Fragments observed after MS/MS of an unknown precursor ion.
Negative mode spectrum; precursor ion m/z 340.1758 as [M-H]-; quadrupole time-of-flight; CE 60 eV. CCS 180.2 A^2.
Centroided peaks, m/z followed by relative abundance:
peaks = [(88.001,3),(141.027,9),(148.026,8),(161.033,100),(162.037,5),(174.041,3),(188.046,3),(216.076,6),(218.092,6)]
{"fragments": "161.033 C6H4F3N2-, 148.026 C5H3F3N2-, 141.027 C6H3F2N2-", "formula": "C16H22F3N5", "rdbe": "7", "smiles": "CCc1nn(C)cc1CN1CCCC(c2ncc(C(F)(F)F)[nH]2)C1"}
